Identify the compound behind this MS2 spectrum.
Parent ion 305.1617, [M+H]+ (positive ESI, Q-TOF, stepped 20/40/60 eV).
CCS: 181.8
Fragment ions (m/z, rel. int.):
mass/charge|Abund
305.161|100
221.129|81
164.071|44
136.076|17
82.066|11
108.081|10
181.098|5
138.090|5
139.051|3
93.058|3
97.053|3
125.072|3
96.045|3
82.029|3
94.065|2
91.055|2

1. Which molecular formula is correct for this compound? C15H20N4O3
2. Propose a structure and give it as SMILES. c1(C(C)(C)NC(=O)c2oc(CC3CC3)nc2C)nc(C)no1
3. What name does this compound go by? 2-(cyclopropylmethyl)-4-methyl-N-[2-(3-methyl-1,2,4-oxadiazol-5-yl)propan-2-yl]-1,3-oxazole-5-carboxamide
